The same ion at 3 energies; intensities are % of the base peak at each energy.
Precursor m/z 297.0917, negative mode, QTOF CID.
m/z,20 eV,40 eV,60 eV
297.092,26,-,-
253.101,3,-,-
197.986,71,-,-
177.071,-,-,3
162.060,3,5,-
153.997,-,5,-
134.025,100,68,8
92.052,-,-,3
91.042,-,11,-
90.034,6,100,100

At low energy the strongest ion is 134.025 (C7H4NO2-), but at high energy 90.034 (C6H4N-) outgrows it.
Adduct: [M-H]-
Fragments: 197.986 C7H4NO4S-; 134.025 C7H4NO2-; 90.034 C6H4N-
Formula: C13H18N2O4S
Name: 3-{[(3-methylpiperidin-1-yl)sulfonyl]amino}benzoic acid
Smiles: C1C(C)CCCN1S(=O)(=O)Nc1cccc(C(=O)O)c1
